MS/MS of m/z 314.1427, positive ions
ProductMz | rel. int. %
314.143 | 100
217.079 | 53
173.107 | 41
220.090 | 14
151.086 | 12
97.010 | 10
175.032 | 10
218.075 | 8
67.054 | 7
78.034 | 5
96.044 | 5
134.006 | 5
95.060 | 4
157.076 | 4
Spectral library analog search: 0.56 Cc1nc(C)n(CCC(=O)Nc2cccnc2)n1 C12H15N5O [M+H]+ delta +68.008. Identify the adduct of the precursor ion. [M+H]+. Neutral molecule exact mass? 313.1361. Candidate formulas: C15H21ClFN3O (-0.9 ppm), C13H17F2N5O2 (+1.3 ppm), C16H19N5S (-2.2 ppm), C10H18F3N5O3 (-2.4 ppm), C16H16FN5O (+4.9 ppm); 16 CHNOPSFCl formulas within 5 ppm. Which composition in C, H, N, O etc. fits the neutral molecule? C16H19N5S. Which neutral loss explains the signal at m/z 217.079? C4H7N3. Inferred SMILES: C1CC(C)Cc2sc3nc(C)nc(-n4nc(C)cc4N)c3c21. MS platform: Orbitrap ID-X, MSn scans merged into one pseudo-MS2. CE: merged NCE 20/40/45/60.
